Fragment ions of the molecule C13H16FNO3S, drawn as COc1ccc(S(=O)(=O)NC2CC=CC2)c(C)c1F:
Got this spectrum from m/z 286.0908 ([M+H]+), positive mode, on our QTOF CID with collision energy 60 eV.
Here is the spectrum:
77.0387/8 [C6H5+] 83.0294/32 95.0295/12 [C6H4F+] 96.0373/100 [C6H5F+]
109.0451/34 [C7H6F+] 123.0246/7 [C7H4FO+] 124.0322/25 [C7H5FO+] 139.0563/9 [C8H8FO+]
CCS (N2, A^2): 159.9
